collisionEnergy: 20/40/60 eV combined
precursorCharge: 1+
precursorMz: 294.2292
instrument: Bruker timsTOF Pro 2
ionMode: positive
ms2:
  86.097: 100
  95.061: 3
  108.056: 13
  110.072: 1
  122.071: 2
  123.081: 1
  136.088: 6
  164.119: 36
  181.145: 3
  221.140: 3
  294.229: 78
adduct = [M+H]+
formula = C15H27N5O
rdbe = 5
smiles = CCN(CC)CC(=O)NC1CCCN(c2cnn(C)c2)C1
